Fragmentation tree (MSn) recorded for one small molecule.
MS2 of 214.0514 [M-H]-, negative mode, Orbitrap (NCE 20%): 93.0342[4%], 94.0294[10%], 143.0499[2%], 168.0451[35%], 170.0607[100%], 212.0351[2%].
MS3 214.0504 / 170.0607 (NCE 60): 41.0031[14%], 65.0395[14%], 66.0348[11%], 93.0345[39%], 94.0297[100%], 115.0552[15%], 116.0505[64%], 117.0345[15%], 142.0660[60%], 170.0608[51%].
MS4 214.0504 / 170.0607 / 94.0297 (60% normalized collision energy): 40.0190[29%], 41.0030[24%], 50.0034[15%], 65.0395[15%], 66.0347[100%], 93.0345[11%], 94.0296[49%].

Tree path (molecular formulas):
C12H8NO3-, minus CO2 gives C11H8NO-, minus C6H4 gives C5H4NO-
FORMULA	C12H9NO3
SMILES	n1ccc(C(=O)O)c(Oc2ccccc2)c1
